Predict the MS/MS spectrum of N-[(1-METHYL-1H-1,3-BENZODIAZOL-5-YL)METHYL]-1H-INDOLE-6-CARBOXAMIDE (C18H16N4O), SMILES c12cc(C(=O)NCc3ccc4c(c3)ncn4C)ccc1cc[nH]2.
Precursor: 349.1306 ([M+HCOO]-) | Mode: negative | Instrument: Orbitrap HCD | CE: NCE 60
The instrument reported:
TALL, over 30% | 44.998	116.050
MEDIUM, 5 to 30% | 41.998	115.042	159.056	303.124
